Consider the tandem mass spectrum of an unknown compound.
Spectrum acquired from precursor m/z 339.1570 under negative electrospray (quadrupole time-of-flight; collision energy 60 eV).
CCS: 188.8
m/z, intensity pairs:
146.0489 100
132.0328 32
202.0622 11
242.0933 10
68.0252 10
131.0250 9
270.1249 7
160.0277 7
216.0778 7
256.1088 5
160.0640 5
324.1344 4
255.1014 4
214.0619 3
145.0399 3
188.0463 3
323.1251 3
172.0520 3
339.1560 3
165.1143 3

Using [M-H]-, the arithmetic 339.1570 + 1.0073 gives 340.1643 Da for M.
Mass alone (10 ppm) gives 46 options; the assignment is C17H20N6O2, error -1.5 ppm, RDBE 11.
Fragment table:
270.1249 C15H16N3O2-, loss of C2H3N3
256.1088 C14H14N3O2-, loss of C3H5N3
242.0933 C13H12N3O2-, loss of C4H7N3
216.0778 C11H10N3O2-, loss of C6H9N3
202.0622 C10H8N3O2-, loss of C7H11N3
131.0250 C7H3N2O-, loss of C10H16N4O
68.0252 C2H2N3-, loss of C15H17N3O2
Annotated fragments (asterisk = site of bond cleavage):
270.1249 *CC1CCCN(C(=O)c2ccc3[nH]c(=O)n(C)c3c2)C1
256.1088 *C1CCCN(C(=O)c2ccc3[nH]c(=O)n(C)c3c2)C1
242.0933 *C1CCCN(C(=O)c2ccc3[nH]c(=O)n(*)c3c2)C1
131.0250 *c1ccc2[nH]c(=O)n(*)c2c1
Result: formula C17H20N6O2, SMILES c12ccc(C(=O)N3CCCC(Cn4cncn4)C3)cc1n(C)c(=O)[nH]2
